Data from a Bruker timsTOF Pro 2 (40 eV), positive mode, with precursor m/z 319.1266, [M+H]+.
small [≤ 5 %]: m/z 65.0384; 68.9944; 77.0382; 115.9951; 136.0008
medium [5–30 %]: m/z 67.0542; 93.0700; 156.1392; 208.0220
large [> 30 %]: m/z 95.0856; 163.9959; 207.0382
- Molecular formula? C14H17F3N2O3
- Annotated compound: 4-[3-(trifluoromethyl)-1,2-oxazole-4-carbonyl]-1-oxa-4-azaspiro[5.5]undecane
- Top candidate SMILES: O=C(c1conc1C(F)(F)F)N1CCOC2(CCCCC2)C1
